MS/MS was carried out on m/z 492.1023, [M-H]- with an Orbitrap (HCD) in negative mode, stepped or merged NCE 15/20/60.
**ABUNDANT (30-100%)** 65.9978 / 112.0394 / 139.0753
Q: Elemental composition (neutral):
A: C23H28BrNO6
Q: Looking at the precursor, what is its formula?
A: C23H27BrNO6-
Q: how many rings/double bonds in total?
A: 10
Q: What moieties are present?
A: ester, ketone, methoxy, benzene ring, aryl bromide
Q: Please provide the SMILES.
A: CCOC(=O)C1=C(N)OC2=C(C(=O)CC(C)(C)C2)C1c1cc(Br)c(OC)c(OCC)c1
